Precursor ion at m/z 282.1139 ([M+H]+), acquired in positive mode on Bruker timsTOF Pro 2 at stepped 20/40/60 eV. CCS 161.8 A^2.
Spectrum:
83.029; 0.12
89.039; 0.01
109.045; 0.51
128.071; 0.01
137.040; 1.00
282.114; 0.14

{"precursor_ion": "C14H17FNO4+", "fragments": "137.040 C8H6FO+, 109.045 C7H6F+", "formula": "C14H16FNO4", "rdbe": "7", "smiles": "C1CN(C(=O)c2ccc(F)cc2C)CCC1(O)C(=O)O", "name": "1-(4-fluoro-2-methylbenzoyl)-4-hydroxypiperidine-4-carboxylic acid"}
